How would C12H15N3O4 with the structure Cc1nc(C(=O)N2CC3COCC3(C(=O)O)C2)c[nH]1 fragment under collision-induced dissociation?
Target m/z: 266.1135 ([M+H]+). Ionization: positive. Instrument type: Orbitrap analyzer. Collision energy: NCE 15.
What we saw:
#ProductMz;Height
127.0502;128
158.0811;132
248.1029;31
266.1134;1000
